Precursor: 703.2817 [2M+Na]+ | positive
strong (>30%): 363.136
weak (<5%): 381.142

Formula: C16H24N2O4S
Instrument: Bruker timsTOF Pro 2
Collision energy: 20 eV
CCS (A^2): 285.7
